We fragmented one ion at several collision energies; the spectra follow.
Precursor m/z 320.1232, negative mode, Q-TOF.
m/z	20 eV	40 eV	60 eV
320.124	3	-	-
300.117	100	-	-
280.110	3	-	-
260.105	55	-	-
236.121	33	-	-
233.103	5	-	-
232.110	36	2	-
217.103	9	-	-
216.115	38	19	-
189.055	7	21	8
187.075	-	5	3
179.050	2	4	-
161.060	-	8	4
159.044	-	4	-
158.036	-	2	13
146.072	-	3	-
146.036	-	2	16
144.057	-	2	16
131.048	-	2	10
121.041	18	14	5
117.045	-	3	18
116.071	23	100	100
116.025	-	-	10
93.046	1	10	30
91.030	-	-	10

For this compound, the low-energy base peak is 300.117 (C13H16F2N3O3-) and the high-energy base peak is 116.071 (C5H10NO2-).
{"adduct": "[M-H]-", "fragments": "300.117 C13H16F2N3O3-, 260.105 C13H14N3O3-, 236.121 C12H15FN3O-, 232.110 C12H14N3O2-, 216.115 C12H14N3O-, 117.045 C7H5N2-, 116.071 C5H10NO2-, 93.046 C5H5N2-", "formula": "C13H18F3N3O3", "smiles": "C(F)(F)(F)C(CC(=O)NC(CCC)C(=O)O)c1nccn1C", "name": "2-[4,4,4-trifluoro-3-(1-methyl-1H-imidazol-2-yl)butanamido]pentanoic acid"}
